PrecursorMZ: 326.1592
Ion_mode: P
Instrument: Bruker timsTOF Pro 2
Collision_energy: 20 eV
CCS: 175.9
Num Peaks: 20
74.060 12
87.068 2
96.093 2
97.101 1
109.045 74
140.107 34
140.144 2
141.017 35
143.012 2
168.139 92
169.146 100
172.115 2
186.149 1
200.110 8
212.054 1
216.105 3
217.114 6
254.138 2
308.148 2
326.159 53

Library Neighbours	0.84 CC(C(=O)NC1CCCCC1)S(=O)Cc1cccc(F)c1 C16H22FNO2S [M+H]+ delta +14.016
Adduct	[M+H]+
Neutral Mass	325.1512
Formula	C17H24FNO2S
Name	N-(cyclohexylmethyl)-2-[(2-fluorophenyl)methanesulfinyl]propanamide
Smiles	C(C)(C(=O)NCC1CCCCC1)S(=O)Cc1ccccc1F
